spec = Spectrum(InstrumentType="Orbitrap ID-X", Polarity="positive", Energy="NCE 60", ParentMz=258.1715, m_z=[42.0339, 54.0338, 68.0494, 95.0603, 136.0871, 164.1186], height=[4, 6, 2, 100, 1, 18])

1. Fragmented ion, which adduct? [M+H]+
2. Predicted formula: C14H19N5
3. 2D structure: Cc1nc2c(c(NCc3cnn(C)c3)n1)CCCC2
4. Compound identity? 2-methyl-N-[(1-methyl-1H-pyrazol-4-yl)methyl]-5,6,7,8-tetrahydroquinazolin-4-amine
